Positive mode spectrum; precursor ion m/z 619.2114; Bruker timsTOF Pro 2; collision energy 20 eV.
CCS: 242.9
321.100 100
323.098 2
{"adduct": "[2M+Na]+", "neutral_mass": "298.1100", "formula": "C12H18N4O3S"}
